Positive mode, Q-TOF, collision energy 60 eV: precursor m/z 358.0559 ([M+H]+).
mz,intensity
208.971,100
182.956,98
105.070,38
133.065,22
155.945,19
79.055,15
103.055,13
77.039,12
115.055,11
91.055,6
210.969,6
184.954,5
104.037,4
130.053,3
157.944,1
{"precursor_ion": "C17H17BrN3O+", "formula": "C17H16BrN3O", "rdbe": "11", "groups": "alcohol, secondary amine, benzene ring, pyridine, imidazole, aryl bromide", "smiles": "OC1Cc2ccccc2C1NCc1cn2ccc(Br)cc2n1", "name": "1-[({7-bromoimidazo[1,2-a]pyridin-2-yl}methyl)amino]-2,3-dihydro-1H-inden-2-ol"}
